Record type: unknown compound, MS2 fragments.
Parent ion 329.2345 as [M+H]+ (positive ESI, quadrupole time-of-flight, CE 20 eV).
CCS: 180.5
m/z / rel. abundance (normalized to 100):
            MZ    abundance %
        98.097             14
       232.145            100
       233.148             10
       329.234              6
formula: C19H28N4O
smiles: CC12CC(CN1C(=O)NCC1CCN(Cc3ccncc3)CC1)C2
name: 1-methyl-N-({1-[(pyridin-4-yl)methyl]piperidin-4-yl}methyl)-2-azabicyclo[2.1.1]hexane-2-carboxamide
